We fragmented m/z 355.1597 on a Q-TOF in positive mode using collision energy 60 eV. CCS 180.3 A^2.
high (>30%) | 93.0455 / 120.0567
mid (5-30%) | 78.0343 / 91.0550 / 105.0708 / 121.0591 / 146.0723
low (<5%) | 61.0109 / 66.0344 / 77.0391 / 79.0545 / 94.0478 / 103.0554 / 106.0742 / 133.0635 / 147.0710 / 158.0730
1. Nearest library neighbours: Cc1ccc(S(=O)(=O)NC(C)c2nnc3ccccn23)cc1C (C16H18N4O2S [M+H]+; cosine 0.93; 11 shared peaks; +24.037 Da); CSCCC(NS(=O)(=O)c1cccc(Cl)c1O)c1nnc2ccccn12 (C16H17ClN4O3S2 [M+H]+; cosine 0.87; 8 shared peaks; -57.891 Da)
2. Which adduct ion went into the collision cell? [M+H]+
3. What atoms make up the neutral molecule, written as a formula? C19H22N4OS
4. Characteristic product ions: 91.0550 = benzyl/tropylium, 77.0391 = phenyl
5. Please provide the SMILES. CSCCC(NC(=O)CCc1ccccc1)c1nnc2ccccn12
